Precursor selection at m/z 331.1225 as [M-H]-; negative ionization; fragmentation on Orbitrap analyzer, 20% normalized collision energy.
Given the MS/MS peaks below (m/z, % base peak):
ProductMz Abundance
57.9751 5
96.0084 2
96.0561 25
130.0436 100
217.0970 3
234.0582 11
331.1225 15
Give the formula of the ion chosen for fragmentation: C16H19N4O2S-
Ion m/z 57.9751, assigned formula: CNS-
What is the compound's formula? C16H20N4O2S
Assigned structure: CC(C)=NNC1=NC(=O)C(CC(=O)Nc2cc(C)cc(C)c2)S1
